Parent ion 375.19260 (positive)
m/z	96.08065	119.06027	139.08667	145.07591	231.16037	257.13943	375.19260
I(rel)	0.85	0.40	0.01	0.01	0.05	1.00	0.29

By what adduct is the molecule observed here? [M+H]+
So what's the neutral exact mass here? 374.1855
Which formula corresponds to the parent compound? C21H22N6O
Which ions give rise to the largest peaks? 257.13943 C14H17N4O+; 231.16037 C13H19N4+; 119.06027 C7H7N2+; 96.08065 C6H10N+
Class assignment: Benzene and substituted derivatives / N-phenylureas
Structural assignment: N#Cc1ccc(NC(=O)NC2CCN(C)C(c3nc4ccccc4[nH]3)C2)cc1
Can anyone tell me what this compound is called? Glasdegib
MS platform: Orbitrap ID-X
Which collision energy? 15% (normalized)
